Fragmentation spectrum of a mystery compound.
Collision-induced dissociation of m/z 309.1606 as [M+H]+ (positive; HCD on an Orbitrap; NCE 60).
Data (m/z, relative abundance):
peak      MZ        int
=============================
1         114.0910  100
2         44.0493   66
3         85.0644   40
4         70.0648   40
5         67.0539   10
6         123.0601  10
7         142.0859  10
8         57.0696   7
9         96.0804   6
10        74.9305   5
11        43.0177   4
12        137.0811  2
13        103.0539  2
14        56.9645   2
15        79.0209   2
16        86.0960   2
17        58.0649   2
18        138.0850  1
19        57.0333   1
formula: C16H21FN2O3
smiles: Cc1ccc(CNC(=O)CN2CCCCC(O)C2=O)cc1F
name: N-[(3-fluoro-4-methylphenyl)methyl]-2-(3-hydroxy-2-oxoazepan-1-yl)acetamide
